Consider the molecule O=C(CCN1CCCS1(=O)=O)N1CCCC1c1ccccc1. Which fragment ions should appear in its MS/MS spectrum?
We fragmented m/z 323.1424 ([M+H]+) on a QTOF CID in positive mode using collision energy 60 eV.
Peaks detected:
mz: [91.055, 134.027, 131.086, 116.062, 129.070, 115.055, 70.066, 103.055, 128.062, 105.070]
intensity: [999, 634, 454, 244, 163, 107, 97, 42, 34, 23]
CCS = 170.9
